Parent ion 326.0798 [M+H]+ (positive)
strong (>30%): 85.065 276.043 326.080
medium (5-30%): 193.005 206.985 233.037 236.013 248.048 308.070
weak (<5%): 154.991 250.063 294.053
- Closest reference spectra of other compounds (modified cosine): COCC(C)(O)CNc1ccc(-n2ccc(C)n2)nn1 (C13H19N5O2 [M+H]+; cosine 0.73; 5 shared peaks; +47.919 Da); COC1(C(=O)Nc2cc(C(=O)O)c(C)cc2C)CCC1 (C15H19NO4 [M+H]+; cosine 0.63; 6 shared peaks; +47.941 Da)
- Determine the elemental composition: C15H16ClNO5
- Fragment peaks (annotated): 276.043 C14H11ClNO3+, 248.048 C13H11ClNO2+, 85.065 C5H9O+
- Please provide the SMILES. COCC(C)(O)CNC(=O)c1cc(=O)c2cc(Cl)ccc2o1
- Substance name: 6-chloro-N-(2-hydroxy-3-methoxy-2-methylpropyl)-4-oxo-4H-chromene-2-carboxamide
- Instrument: Bruker timsTOF Pro 2
- Collision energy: 20 eV
- CCS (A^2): 176.3
